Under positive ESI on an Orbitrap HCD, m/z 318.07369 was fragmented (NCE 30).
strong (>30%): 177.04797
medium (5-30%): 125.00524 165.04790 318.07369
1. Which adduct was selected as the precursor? [M+H]+
2. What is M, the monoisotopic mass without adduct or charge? 317.0657
3. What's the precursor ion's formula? C15H16N3OS2+
4. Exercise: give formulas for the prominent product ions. 177.04797 C9H9N2S+, 165.04790 C8H9N2S+, 125.00524 C6H5OS+
5. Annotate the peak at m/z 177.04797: C9H9N2S+
6. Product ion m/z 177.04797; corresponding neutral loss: C6H7NOS
7. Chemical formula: C15H15N3OS2
8. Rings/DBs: 10
9. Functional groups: amide; thiophene; pyrazole
10. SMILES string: Cc1csc(C(=O)NCc2cc(-c3cccs3)nn2C)c1
